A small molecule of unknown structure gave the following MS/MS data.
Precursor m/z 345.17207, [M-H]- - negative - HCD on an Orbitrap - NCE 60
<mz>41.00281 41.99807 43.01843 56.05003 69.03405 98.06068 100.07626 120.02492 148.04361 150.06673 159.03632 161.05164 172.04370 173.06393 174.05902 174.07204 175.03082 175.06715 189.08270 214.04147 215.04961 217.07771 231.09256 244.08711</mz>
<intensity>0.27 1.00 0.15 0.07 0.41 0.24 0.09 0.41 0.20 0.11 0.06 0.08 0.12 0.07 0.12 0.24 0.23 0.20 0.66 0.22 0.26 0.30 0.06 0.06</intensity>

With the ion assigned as [M-H]-, the free molecule has mass 345.17207 + 1.0073 = 346.1793.
Of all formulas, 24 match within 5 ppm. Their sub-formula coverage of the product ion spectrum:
C11H20F2N10O +1.1 ppm, 91%
C13H26N6O3S +1.8 ppm, 89%
C18H23FN4O2 -3.3 ppm, 94%
Fragment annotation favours C18H23FN4O2, with a -3.3 ppm error and RDBE of 9.
Peak-by-peak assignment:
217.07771 C12H10FN2O-, loss of C6H12N2O
189.08270 C11H10FN2-, loss of C7H12N2O2
175.06715 C10H8FN2-, loss of C8H14N2O2
174.07204 C11H9FN-, loss of C7H13N3O2
98.06068 C5H8NO-, loss of C13H14FN3O
69.03405 C4H5O-, loss of C14H17FN4O
43.01843 C2H3O-, loss of C16H19FN4O
41.99807 CNO-, loss of C17H22FN3O; cyanate
41.00281 C2HO-, loss of C16H21FN4O
Annotation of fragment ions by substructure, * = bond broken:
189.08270 *CCc1c(*)cnn1-c1cccc(F)c1
175.06715 *Cc1c(*)cnn1-c1cccc(F)c1
98.06068 *N1CCC(O)CC1
Assigned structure C(=O)(Nc1cnn(-c2cccc(F)c2)c1CCC)N1CCC(O)CC1; molecular formula C18H23FN4O2.
